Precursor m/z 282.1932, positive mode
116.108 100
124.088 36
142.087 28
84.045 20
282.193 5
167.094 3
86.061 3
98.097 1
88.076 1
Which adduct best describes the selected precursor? [M+H]+. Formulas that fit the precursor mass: C13H23N5O2 (+2.7 ppm), C8H24ClN9 (+5.7 ppm), C12H27NO6 (+7.4 ppm), C10H27N5O2S (-9.3 ppm); 7 CHNOPSFCl formulas within 10 ppm. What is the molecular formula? C13H23N5O2. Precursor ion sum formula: C13H24N5O2+. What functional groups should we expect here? urea. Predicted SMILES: CCn1nc(C)c(CNC(=O)N2CCCOCC2C)n1. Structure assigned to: N-[(2-ethyl-5-methyl-2H-1,2,3-triazol-4-yl)methyl]-3-methyl-1,4-oxazepane-4-carboxamide. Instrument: Bruker timsTOF Pro 2. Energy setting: 20 eV. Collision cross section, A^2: 168.5.
